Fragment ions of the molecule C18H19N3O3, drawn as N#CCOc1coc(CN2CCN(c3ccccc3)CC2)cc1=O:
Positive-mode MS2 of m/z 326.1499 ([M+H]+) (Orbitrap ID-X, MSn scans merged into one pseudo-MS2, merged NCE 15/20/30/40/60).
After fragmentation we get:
70.065, 3.4
106.065, 5.7
118.065, 3.3
120.081, 93.4
132.081, 4.9
159.092, 5.0
160.099, 19.1
162.115, 5.3
186.115, 3.1
199.123, 3.4
286.131, 17.4
326.149, 100.0
